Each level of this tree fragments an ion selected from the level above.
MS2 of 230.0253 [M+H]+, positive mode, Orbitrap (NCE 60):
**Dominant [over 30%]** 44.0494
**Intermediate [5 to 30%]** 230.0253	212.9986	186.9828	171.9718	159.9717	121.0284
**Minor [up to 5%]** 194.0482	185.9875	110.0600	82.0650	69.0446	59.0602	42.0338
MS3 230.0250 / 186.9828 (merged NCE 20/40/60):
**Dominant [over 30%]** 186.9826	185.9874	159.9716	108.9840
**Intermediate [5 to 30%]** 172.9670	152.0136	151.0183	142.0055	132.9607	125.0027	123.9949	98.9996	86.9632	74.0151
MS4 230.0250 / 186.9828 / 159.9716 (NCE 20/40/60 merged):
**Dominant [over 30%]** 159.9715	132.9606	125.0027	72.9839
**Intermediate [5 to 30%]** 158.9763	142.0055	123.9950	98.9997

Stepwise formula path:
C9H10Cl2N3+, minus C2H5N gives C7H5Cl2N2+, minus CHN gives C6H4Cl2N+
Q: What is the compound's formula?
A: C9H9Cl2N3
Q: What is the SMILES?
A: Clc1cccc(Cl)c1NC1=NCCN1
Q: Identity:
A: clonidine
